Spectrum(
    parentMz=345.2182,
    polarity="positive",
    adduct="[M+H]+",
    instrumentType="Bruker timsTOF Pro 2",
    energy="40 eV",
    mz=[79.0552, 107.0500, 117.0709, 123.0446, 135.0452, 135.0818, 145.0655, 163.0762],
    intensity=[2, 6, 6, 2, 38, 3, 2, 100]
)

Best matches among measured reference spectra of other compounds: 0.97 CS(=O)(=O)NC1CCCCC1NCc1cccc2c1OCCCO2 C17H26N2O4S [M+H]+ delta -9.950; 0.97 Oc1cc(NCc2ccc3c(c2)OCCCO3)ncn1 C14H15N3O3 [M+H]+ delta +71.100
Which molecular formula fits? C20H28N2O3
Assign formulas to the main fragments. 163.0762 C10H11O2+; 135.0818 C9H11O+; 135.0452 C8H7O2+; 117.0709 C9H9+; 107.0500 C7H7O+
Structure, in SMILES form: O=C(C1CCCC1)N1CCC(NCc2cccc3c2OCCCO3)C1
